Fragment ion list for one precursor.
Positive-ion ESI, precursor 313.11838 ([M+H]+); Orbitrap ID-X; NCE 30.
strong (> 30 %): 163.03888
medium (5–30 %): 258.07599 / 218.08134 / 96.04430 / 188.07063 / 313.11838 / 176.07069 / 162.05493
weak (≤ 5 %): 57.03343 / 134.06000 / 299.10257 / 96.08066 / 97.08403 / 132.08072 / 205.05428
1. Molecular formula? C17H16N2O4
2. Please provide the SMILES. COC(=O)c1ccc(C(=O)N2CC(Oc3cccnc3)C2)cc1
